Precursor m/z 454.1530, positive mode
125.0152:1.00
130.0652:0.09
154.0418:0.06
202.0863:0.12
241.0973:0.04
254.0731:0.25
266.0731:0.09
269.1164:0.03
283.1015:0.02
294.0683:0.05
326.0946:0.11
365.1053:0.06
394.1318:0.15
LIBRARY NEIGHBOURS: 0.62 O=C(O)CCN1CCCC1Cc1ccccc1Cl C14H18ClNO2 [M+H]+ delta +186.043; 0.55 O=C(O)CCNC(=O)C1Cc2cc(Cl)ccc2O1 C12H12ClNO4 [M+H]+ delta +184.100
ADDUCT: [M+H]+
NEUTRAL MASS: 453.1455
FORMULA: C24H24ClN3O4
GROUPS: ester; amide; lactam; methoxy; benzene ring; indole; aryl chloride
SMILES: COC(=O)C(Cc1c[nH]c2ccccc12)NC(=O)C1CC(=O)N(Cc2ccc(Cl)cc2)C1
INSTRUMENT: Orbitrap ID-X
COLLISION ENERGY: 30% (normalized)
